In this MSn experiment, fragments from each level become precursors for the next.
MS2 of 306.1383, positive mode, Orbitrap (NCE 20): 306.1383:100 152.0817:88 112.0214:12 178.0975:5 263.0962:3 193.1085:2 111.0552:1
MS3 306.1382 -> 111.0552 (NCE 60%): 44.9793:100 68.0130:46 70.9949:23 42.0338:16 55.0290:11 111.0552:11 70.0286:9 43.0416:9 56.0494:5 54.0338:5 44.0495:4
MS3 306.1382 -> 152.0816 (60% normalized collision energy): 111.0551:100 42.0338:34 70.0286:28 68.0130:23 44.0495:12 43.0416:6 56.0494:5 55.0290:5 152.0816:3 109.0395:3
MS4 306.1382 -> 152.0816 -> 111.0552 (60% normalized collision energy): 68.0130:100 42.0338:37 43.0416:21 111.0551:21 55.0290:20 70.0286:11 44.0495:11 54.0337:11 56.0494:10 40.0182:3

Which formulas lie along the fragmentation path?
C14H20N5OS+ -(C9H13N3S)-> C5H7N2O+
C14H20N5OS+ -(C7H10N2S)-> C7H10N3O+ -(C2H3N)-> C5H7N2O+
1. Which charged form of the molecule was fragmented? [M+H]+
2. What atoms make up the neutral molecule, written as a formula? C14H19N5OS
3. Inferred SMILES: c1(CN2CCN(c3cc(OC)ncn3)CC2)csc(C)n1
